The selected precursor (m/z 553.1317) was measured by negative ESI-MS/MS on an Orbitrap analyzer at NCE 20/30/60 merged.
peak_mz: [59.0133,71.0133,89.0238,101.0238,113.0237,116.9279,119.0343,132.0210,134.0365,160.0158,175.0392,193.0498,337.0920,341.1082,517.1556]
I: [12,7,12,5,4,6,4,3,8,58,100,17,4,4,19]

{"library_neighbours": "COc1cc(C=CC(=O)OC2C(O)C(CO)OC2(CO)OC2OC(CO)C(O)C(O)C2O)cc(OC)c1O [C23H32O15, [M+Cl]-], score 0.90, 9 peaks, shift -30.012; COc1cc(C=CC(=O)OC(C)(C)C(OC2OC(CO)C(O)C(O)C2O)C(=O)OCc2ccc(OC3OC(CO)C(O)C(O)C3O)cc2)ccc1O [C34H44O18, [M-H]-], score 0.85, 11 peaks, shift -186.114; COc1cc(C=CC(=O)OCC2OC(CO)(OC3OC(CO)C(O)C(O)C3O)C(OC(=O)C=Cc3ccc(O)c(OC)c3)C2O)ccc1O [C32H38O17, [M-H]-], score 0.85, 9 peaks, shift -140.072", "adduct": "[M+Cl]-", "formula": "C22H30O14", "rdbe": "8", "np_class": "Shikimates and Phenylpropanoids / Phenylpropanoids (C6-C3) / Cinnamic acids and derivatives", "name": "Sibiricose A5", "smiles": "COc1cc(C=CC(=O)OC2C(O)C(CO)OC2(CO)OC2OC(CO)C(O)C(O)C2O)ccc1O"}
